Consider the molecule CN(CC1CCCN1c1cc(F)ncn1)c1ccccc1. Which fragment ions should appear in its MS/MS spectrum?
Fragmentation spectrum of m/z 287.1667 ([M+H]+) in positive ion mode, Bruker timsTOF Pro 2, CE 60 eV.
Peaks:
180.0933,49%;
165.0693,6%;
164.0622,9%;
152.0622,100%;
151.0543,12%;
150.0465,8%;
138.0465,78%;
132.0561,19%;
126.0465,90%;
125.0513,9%;
124.0310,14%;
114.0465,18%;
111.0355,6%;
105.0451,13%;
99.0357,7%;
97.0201,86%;
82.0657,10%;
77.0139,9%
